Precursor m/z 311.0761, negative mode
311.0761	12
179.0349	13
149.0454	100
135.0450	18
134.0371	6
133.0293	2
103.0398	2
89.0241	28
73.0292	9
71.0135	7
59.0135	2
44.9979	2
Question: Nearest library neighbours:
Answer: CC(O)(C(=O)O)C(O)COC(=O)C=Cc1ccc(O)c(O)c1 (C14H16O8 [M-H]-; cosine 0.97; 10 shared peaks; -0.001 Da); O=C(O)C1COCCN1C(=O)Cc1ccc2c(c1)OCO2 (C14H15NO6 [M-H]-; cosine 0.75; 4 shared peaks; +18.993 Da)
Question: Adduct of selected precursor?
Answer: [M-H]-
Question: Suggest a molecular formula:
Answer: C14H16O8
Question: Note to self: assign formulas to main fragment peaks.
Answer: 179.0349 C9H7O4-, 149.0454 C5H9O5-, 135.0450 C8H7O2-, 89.0241 C3H5O3-, 73.0292 C3H5O2-
Question: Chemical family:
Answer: Cinnamic acids and derivatives / Hydroxycinnamic acids and derivatives
Question: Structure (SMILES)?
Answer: CC(OC(=O)C=Cc1ccc(O)c(O)c1)(C(=O)O)C(O)CO
Question: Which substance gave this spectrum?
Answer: (2S,3S)-2-[(E)-3-(3,4-dihydroxyphenyl)prop-2-enoyl]oxy-3,4-dihydroxy-2-methylbutanoic acid
Question: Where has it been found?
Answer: Bidens pilosa
Question: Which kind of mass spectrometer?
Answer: Orbitrap ID-X
Question: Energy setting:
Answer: merged NCE 15/20/60
